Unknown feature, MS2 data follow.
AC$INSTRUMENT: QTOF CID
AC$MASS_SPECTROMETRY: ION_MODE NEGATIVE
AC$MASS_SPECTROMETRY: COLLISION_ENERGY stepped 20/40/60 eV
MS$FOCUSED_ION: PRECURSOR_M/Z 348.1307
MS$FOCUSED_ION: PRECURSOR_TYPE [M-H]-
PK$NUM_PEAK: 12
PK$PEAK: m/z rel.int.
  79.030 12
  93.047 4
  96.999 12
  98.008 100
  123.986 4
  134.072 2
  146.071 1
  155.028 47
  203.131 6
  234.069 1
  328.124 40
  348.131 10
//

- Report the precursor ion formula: C16H19FN5OS-
- Losses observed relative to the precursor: FH (hydrogen fluoride) to 328.124
- Based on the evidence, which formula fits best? C16H20FN5OS
- Candidate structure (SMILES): C1(CN(C)C(=O)Nc2ccsc2)CC(F)CN1Cc1cncnc1
